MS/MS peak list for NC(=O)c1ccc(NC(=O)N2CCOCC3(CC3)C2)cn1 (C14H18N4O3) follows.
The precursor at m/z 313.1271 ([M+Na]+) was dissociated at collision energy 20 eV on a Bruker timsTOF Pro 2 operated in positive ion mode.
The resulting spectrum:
# Peak m/z,norm. int.,Annotation
109.0395,4,C5H5N2O+
186.0274,62,C7H5N3NaO2+
214.0964,52,C12H12N3O+
214.1031,9,
313.1264,100,C14H18N4NaO3+
Collision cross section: 185.5
